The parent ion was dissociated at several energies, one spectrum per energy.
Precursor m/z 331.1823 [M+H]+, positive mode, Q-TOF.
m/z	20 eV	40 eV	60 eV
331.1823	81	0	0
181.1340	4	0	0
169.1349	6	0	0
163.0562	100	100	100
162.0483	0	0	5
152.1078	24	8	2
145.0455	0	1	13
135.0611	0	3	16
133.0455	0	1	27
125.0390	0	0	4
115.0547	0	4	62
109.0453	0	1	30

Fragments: 163.0562 C10H8FO+; 145.0455 C10H6F+; 135.0611 C9H8F+; 133.0455 C9H6F+; 115.0547 C9H7+; 109.0453 C7H6F+
Formula: C19H23FN2O2
Smiles: N(Cc1oc2ccc(F)cc2c1C)C(=O)C1CC1C1CCNCC1
